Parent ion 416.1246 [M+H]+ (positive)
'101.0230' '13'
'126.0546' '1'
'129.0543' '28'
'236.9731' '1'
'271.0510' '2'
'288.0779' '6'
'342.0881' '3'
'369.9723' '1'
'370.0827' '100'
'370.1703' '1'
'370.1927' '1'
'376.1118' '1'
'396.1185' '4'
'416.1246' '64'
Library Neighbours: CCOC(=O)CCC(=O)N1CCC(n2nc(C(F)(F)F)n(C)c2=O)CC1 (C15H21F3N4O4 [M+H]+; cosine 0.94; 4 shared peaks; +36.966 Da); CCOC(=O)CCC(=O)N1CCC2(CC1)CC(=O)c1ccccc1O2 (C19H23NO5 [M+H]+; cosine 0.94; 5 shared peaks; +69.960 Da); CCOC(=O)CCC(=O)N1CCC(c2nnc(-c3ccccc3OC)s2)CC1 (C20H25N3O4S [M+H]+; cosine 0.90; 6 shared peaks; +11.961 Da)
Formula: C18H20F3N3O3S
Neutral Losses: FH (hydrogen fluoride) to 396.1185; C2H6O (ethanol) to 370.0827
Smiles: c1ccc2sc(N3CCN(C(=O)CCC(=O)OCC)CC3)nc2c1C(F)(F)F
Instrument: Orbitrap ID-X
Collision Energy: NCE 20
